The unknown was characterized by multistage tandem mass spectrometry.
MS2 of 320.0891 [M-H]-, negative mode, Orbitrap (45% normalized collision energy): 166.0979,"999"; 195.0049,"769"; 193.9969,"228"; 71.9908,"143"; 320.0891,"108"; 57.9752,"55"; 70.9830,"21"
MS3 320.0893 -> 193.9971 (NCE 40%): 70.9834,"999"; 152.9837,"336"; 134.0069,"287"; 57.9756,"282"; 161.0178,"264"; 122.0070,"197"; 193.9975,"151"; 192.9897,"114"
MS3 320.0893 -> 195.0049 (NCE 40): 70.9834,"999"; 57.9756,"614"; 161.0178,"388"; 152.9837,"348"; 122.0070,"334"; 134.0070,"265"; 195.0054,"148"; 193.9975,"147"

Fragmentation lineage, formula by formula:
C15H18N3OS2- -(C7H12NO)-> C8H6N2S2-
C15H18N3OS2- -(C7H11NO)-> C8H7N2S2-
1. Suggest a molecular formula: C15H19N3OS2
2. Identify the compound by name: N-[4-(5-methylthiophen-2-yl)-1,3-thiazol-2-yl]-3-(pyrrolidin-3-yl)propanamide
3. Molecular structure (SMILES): c1sc(NC(=O)CCC2CCNC2)nc1-c1ccc(C)s1
